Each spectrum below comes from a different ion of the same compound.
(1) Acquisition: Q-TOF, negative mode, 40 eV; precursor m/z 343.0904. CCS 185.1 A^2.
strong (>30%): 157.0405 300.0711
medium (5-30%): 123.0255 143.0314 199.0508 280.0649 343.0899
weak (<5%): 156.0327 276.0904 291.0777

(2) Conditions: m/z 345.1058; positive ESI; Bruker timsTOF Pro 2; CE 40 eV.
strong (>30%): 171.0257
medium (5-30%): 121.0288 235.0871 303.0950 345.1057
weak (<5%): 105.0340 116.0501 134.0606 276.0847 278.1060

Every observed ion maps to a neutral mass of 344.0977 from 343.0904 as [M-H]-, 344.0985 from 345.1058 as [M+H]+.
Question: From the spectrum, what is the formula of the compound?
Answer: C18H14F2N2O3
Question: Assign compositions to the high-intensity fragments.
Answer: from the [M-H]- precursor, 300.0711 C16H10F2N2O2-, 280.0649 C16H9FN2O2-, 157.0405 C9H5N2O-, 143.0314 C7H5F2O-, 123.0255 C7H4FO-
Question: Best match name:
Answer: 4-(difluoromethoxy)-N-[4-(2-methyl-1,3-oxazol-5-yl)phenyl]benzamide
Question: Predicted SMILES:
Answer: Cc1ncc(-c2ccc(NC(=O)c3ccc(OC(F)F)cc3)cc2)o1
